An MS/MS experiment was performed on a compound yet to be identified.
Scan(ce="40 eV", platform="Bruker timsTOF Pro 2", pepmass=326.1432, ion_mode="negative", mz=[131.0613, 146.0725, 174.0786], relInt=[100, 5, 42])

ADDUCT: [M-H]-
NEUTRAL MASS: 327.1495
PRECURSOR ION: C17H17FN5O-
FRAGMENTS: 174.0786 C8H8N5-
FORMULA: C17H18FN5O
RDBE: 11
GROUPS: methoxy, benzene ring, aryl fluoride
SMILES: c1cc(-n2nnnc2NCC(OC)c2ccc(F)cc2)ccc1C
